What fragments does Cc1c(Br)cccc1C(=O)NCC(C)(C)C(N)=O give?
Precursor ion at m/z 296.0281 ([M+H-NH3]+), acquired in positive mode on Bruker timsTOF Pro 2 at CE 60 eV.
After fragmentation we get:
<pre>
(168.9654 m/z, 72)
(118.0661 m/z, 14)
(98.0153 m/z, 20)
(90.0465 m/z, 100)
(89.0403 m/z, 55)
</pre>
